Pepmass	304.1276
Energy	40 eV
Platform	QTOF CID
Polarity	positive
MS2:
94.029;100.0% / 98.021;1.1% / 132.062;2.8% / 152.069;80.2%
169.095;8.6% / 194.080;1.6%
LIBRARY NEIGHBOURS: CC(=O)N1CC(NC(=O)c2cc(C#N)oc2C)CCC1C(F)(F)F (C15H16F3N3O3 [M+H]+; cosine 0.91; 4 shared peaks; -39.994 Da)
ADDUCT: [M+H]+
CANDIDATE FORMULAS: C10H18ClN7O2 (-2.4 ppm), C13H16F3N3O2 (+2.8 ppm), C13H19F2N3OS (-4.5 ppm), C8H17ClF3N7 (+5.7 ppm); 32 CHNOPSFCl formulas within 10 ppm
FORMULA: C13H16F3N3O2
SMILES: CC(=O)N1CC(NC(=O)c2ccc[nH]2)CCC1C(F)(F)F
